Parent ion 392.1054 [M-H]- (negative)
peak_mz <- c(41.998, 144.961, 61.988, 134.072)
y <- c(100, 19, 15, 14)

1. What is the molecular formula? C18H21Cl2N5O
2. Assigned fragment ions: 134.072 C7H8N3-; 41.998 CNO-
3. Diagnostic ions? 41.998 = cyanate
4. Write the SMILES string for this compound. Cc1nc2n(n1)CC(NC(=O)N1CCCC1c1ccc(Cl)c(Cl)c1)CC2
5. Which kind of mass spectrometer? Orbitrap ID-X
6. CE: NCE 60%
